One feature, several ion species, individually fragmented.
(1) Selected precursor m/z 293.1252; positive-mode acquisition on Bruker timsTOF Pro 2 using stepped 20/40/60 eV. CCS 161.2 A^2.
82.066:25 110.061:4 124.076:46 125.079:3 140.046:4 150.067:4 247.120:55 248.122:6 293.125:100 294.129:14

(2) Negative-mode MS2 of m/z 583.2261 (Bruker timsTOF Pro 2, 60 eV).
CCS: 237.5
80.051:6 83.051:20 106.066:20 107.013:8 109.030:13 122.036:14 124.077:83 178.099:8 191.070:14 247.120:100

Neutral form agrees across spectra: 292.1179 from 293.1252 as [M+H]+, 292.1167 from 583.2261 as [2M-H]-.
Question: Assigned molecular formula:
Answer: C13H16N4O4
Question: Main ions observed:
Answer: from the [M+H]+ precursor, 247.120 C12H15N4O2+, 150.067 C7H8N3O+, 140.046 C5H6N3O2+, 124.076 C7H10NO+, 82.066 C5H8N+
Question: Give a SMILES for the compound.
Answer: Cc1noc(C)c1C(C)C(=O)Nc1cnn(CC(=O)O)c1
